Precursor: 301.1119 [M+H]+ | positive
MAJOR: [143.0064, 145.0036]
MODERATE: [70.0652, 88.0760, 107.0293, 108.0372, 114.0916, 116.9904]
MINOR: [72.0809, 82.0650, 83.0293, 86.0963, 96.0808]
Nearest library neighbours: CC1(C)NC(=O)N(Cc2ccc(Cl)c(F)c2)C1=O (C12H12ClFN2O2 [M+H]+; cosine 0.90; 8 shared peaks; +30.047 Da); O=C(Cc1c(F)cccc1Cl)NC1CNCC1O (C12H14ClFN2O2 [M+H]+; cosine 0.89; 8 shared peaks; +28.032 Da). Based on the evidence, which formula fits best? C14H18ClFN2O2. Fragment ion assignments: 143.0064 C7H5ClF+, 114.0916 C6H12NO+, 108.0372 C7H5F+, 107.0293 C7H4F+, 88.0760 C4H10NO+, 72.0809 C4H10N+, 70.0652 C4H8N+. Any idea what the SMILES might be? CN1CCOC(CNC(=O)Cc2c(F)cccc2Cl)C1. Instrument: Bruker timsTOF Pro 2. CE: 60 eV. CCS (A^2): 168.9.
